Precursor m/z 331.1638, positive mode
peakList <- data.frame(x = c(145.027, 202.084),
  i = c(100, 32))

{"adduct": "[M+H]+", "candidate_formulas": "C12H23N6O3P (-1.2 ppm), C15H26ClF3O2 (-2.5 ppm), C16H21F3N2O2 (+3.1 ppm), C10H23FN4O7 (+4.4 ppm), C21H21F3 (-9.1 ppm); 46 CHNOPSFCl formulas within 10 ppm", "formula": "C16H21F3N2O2", "groups": "amide, tertiary amine, benzene ring, aryl fluoride", "smiles": "C(C)(C(=O)NCC1CCCO1)N(C)Cc1cc(F)c(F)c(F)c1", "instrument": "Bruker timsTOF Pro 2", "collision_energy": "40 eV", "ccs": "178.3"}
